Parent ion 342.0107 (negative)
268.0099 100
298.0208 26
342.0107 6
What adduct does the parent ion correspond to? [M-H]-
Formulas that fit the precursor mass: C16H10ClN3O2S (-0.7 ppm), C13H13NO6S2 (-1.3 ppm), C12H11FN3O4PS (-3.5 ppm); 53 CHNOPSFCl formulas within 5 ppm
Which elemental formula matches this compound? C13H13NO6S2
Which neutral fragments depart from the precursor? CO2 (carbon dioxide) to 298.0208
Suggested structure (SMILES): COc1cc(S(=O)(=O)Nc2ccsc2)cc(C(=O)O)c1OC
Instrument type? Orbitrap ID-X
CE: NCE 15%
